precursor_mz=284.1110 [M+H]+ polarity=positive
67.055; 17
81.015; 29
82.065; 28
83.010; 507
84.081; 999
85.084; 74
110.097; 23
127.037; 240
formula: C11H16F3NO4
smiles: CC(OCC(F)(F)F)C(=O)N1CCCCC1C(=O)O
instrument: Bruker timsTOF Pro 2
collision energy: 60 eV
ccs: 152.4
